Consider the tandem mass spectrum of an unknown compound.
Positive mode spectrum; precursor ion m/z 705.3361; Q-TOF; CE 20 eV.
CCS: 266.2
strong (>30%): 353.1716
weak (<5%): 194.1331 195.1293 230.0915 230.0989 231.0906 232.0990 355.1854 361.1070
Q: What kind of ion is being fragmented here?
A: [2M+H]+
Q: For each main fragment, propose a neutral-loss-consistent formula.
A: 353.1716 C18H21N6O2+, 230.0915 C12H12N3O2+
Q: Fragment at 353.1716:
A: C18H21N6O2+
Q: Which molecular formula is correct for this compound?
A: C18H20N6O2
Q: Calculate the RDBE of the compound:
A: 12
Q: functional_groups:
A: amide, lactam, benzene ring, imidazole, pyrazole
Q: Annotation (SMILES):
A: CN1C(=O)CCC(C(=O)Nc2nc3ccccc3[nH]2)C1c1ccnn1C
